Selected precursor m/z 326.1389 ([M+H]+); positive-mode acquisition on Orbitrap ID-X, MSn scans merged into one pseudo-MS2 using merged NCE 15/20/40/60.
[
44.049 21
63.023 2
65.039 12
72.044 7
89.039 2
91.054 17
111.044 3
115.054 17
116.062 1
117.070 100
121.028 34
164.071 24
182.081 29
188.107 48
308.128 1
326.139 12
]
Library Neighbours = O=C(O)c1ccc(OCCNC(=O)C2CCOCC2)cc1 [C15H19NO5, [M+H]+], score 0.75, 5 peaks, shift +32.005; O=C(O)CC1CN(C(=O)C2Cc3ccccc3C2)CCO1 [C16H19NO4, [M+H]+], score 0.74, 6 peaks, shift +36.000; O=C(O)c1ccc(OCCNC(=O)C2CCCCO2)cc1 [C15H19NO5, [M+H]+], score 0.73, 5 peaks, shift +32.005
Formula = C19H19NO4
Fragments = 188.107 C12H14NO+; 182.081 C9H12NO3+; 164.071 C9H10NO2+; 121.028 C7H5O2+; 117.070 C9H9+; 115.054 C9H7+; 91.054 C7H7+; 44.049 C2H6N+
Smiles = O=C(O)c1ccc(OCCNC(=O)C2CCc3ccccc32)cc1
